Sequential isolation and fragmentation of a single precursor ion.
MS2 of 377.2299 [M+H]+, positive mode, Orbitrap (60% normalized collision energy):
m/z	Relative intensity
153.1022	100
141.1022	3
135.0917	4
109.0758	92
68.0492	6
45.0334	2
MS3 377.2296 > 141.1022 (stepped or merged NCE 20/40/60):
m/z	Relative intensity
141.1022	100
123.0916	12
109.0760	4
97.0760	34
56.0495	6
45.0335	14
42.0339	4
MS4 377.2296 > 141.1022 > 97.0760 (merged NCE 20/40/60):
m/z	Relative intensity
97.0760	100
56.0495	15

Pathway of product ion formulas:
C18H29N6O3+ -(C11H16N4O2)-> C7H13N2O+ -(C2H4O)-> C5H9N2+
formula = C18H28N6O3
smiles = Cc1nn(CCO)c(C)c1CNC1CCN(c2cc(=O)n(C)c(=O)n2C)C1
